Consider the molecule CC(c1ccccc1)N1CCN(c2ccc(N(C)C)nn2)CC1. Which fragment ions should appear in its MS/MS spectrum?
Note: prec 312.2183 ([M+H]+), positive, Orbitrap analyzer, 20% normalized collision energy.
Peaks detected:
105.0698 6 C8H9+
138.0898 4 C6H10N4+
165.1135 4 C8H13N4+
207.1479 4 C10H17N5+
208.1557 42 C10H18N5+
312.2182 100 C18H26N5+
